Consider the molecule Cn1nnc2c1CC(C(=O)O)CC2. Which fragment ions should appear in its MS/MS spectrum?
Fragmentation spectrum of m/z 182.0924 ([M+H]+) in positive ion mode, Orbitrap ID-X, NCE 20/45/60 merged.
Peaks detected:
42.0337	3
58.0285	6
67.0539	11
79.0539	4
93.0570	5
95.0489	3
108.0805	4
110.0710	11
136.0868	8
182.0925	100
